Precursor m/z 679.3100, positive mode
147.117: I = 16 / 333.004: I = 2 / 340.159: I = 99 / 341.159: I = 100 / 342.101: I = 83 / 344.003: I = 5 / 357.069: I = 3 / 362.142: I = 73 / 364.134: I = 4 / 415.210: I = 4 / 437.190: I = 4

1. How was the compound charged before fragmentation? [2M+H]+
2. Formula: C17H25NO4S
3. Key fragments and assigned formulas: 340.159 C17H26NO4S+, 147.117 C11H15+
4. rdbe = 6
5. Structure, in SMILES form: CC(C)(C)c1ccc(COC(=O)CN2CCS(=O)(=O)CC2)cc1
6. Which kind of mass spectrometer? Bruker timsTOF Pro 2
7. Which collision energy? 20 eV
8. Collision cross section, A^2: 248.0
